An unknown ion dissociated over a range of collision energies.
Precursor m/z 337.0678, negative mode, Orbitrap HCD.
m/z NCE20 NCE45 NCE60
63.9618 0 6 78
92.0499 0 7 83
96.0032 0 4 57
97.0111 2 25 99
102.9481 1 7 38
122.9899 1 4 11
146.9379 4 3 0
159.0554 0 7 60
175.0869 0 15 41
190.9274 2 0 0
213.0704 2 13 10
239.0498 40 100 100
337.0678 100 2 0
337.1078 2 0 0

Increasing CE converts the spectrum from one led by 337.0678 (C15H17N2O3S2-) to one led by 239.0498 (C10H11N2O3S-).
adduct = [M-H]-
fragments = 239.0498 C10H11N2O3S-; 213.0704 C9H13N2O2S-; 122.9899 C6H3OS-; 97.0111 C5H5S-; 96.0032 C5H4S-; 92.0499 C6H6N-; 63.9618 O2S-
formula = C15H18N2O3S2
smiles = CC(C)NS(=O)(=O)c1ccc(NC(=O)Cc2cccs2)cc1
